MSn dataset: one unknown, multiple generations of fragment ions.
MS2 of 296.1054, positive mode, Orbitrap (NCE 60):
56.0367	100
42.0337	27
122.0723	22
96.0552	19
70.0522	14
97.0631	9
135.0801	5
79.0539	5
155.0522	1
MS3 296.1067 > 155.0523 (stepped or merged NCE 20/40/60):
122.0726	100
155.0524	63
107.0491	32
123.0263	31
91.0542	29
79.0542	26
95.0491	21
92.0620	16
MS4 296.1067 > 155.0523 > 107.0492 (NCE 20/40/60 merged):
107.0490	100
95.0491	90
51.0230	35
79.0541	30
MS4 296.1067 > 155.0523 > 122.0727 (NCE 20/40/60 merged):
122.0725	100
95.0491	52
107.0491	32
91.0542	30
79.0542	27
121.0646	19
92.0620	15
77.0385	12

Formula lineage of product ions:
C13H18N3O3S+ -(C5H7N3O2)-> C8H11OS+ -(CH4S)-> C7H7O+
C13H18N3O3S+ -(C5H7N3O2)-> C8H11OS+ -(HS)-> C8H10O+
{"adduct": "[M+H]+", "formula": "C13H17N3O3S", "smiles": "c1(S(=O)(=O)Nc2cn[nH]c2C)cc(C)c(OC)cc1C"}
